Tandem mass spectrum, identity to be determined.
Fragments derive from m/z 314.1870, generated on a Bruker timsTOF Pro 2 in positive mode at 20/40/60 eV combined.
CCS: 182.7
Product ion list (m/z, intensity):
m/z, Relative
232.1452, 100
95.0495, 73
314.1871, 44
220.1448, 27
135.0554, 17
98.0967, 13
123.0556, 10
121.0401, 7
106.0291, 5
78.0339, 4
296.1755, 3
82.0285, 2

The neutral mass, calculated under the [M+H]+ assumption, is 314.1870 - 1.0073 = 313.1797 Da.
25 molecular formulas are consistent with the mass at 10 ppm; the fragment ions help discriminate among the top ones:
C15H24FN3O3 -1.4 ppm, 61%
C18H23N3O2 +2.2 ppm, 100%
C13H24ClN7 +5.0 ppm, 63%
C10H28ClN7S -5.8 ppm, 62%
C11H20FN9O +7.1 ppm, 100%
Candidate C18H23N3O2 preferred (+2.2 ppm, RDBE 9); candidates such as C11H20FN9O achieve the same coverage only with more heteroatom kinds.
Taking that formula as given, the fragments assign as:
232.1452 C13H18N3O+, loss of C5H6O
220.1448 C12H18N3O+, loss of C6H6O
135.0554 C7H7N2O+, loss of C11H17NO
123.0556 C6H7N2O+, loss of C12H17NO
121.0401 C6H5N2O+, loss of C12H19NO
98.0967 C6H12N+, loss of C12H12N2O2
95.0495 C6H7O+, loss of C12H17N3O
Product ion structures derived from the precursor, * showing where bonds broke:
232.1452 *CNc1ccc(C(=O)N2CCC(C)CC2)cn1
220.1448 *Nc1ccc(C(=O)N2CCC(C)CC2)cn1
135.0554 *CNc1ccc(C(*)=O)cn1
123.0556 *Nc1ccc(C(*)=O)cn1
Structure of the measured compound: N-[(2-methylfuran-3-yl)methyl]-5-(4-methylpiperidine-1-carbonyl)pyridin-2-amine, C18H23N3O2, c1cc(CNc2ccc(C(=O)N3CCC(C)CC3)cn2)c(C)o1.
